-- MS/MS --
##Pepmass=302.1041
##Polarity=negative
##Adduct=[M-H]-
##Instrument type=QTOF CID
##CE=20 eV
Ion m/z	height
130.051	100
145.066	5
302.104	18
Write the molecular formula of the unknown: C16H17NO5. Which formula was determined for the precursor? C16H16NO5-. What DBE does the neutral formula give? 9. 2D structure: CC(C(=O)N1CCOC(C(=O)O)C1)c1cc2ccccc2o1. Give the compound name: 4-[2-(1-benzofuran-2-yl)propanoyl]morpholine-2-carboxylic acid.
